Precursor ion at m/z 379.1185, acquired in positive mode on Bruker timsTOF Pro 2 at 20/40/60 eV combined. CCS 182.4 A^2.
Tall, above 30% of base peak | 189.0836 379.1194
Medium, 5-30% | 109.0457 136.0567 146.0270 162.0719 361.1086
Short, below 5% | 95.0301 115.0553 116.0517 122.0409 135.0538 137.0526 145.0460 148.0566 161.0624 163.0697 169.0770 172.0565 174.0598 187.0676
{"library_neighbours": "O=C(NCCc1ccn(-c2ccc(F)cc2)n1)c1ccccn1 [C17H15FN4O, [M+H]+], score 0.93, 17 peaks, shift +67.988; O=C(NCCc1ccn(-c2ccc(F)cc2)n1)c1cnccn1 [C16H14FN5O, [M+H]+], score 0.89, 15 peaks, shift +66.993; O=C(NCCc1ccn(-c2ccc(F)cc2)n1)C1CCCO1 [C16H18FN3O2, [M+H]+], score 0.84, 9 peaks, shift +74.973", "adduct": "[M+H]+", "formula": "C18H14F4N4O", "fragments": "361.1086 C18H13F4N4+", "smiles": "O=C(NCCc1ccn(-c2ccc(F)cc2)n1)c1cc(C(F)(F)F)ccn1"}
